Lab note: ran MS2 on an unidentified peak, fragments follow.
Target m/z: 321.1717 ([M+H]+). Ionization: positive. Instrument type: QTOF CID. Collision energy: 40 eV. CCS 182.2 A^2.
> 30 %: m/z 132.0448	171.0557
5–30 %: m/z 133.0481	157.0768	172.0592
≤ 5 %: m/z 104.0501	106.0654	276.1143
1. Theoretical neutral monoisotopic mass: 320.1637
2. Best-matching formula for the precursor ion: C19H21N4O+
3. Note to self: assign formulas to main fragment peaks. 276.1143 C17H14N3O+; 171.0557 C10H7N2O+; 157.0768 C10H9N2+; 132.0448 C8H6NO+; 104.0501 C7H6N+
4. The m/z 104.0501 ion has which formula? C7H6N+
5. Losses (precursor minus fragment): C2H7N (dimethylamine or ethylamine) to 276.1143
6. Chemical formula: C19H20N4O
7. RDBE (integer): 12
8. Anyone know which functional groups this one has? amide; tertiary amine; benzene ring; pyrazole
9. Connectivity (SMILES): CN(C)Cc1ccccc1NC(=O)c1cnn(-c2ccccc2)c1
